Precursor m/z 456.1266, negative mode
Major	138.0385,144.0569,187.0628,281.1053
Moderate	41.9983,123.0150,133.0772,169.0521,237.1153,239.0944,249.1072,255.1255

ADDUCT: [M+Cl]-
FORMULA: C22H23N5O2S
DIAGNOSTIC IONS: 41.9983 = cyanate
GROUPS: amide, thioether, benzene ring, pyridine, piperidine, pyrazole
SMILES: CSc1cccc(NC(=O)C2CCN(C(=O)c3cc(-c4ccncc4)n[nH]3)CC2)c1
NAME: N-[3-(METHYLSULFANYL)PHENYL]-1-[5-(PYRIDIN-4-YL)-1H-PYRAZOLE-3-CARBONYL]PIPERIDINE-4-CARBOXAMIDE
INSTRUMENT: Orbitrap ID-X
COLLISION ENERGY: NCE 60
